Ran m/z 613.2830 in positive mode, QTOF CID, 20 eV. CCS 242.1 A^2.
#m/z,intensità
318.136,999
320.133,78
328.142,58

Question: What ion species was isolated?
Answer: [2M+Na]+
Question: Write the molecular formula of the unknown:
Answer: C13H21N5OS
Question: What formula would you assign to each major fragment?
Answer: 318.136 C13H21N5NaOS+
